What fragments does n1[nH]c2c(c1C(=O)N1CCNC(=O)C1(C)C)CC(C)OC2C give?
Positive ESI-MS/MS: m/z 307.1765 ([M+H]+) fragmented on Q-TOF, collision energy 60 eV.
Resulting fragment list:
ms2 = [
    (66.033,0.02),
    (67.019,0.29),
    (77.039,0.20),
    (80.049,0.09),
    (106.041,0.04),
    (112.076,0.08),
    (134.072,0.38),
    (135.056,1.00),
    (178.098,0.18),
    (179.081,0.13)
]
